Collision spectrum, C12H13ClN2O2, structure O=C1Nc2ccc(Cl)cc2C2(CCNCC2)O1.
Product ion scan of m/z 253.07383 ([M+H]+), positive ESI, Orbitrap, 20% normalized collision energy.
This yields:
145.08855|0.02 "C10H11N+"
166.04179|0.02 "C9H9ClN+"
180.05753|0.69 "C10H11ClN+"
192.05748|0.03 "C11H11ClN+"
209.08423|0.07 "C11H14ClN2+"
224.04744|0.07 "C11H11ClNO2+"
253.07396|1.00 "C12H14ClN2O2+"
